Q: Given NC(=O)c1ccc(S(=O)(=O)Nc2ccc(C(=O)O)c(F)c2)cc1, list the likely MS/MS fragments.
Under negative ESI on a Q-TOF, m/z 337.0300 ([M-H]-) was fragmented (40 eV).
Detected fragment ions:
Big peaks, 30-100% at m/z 229.0779 / 186.0722 / 211.0673 / 293.0390.
Mid-size peaks, 5-30% at m/z 110.0402 / 209.0709 / 337.0299 / 109.0326 / 273.0326 / 159.0557 / 136.0399 / 89.0262 / 153.0234.
Small peaks, 0-5% at m/z 166.0660 / 93.0337 / 184.0567.
CCS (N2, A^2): 184.1
